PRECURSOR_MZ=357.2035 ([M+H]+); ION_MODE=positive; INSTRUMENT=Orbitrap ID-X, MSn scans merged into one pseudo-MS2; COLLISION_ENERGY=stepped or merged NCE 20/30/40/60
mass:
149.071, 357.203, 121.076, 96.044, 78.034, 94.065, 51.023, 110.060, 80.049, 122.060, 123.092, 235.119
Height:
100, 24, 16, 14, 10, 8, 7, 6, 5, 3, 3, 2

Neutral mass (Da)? 356.1961
Composition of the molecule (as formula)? C18H24N6O2
Elucidated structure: CN(C)c1ncccc1C(=O)NCC1CCC(c2nc(C3CC3)n[nH]2)O1
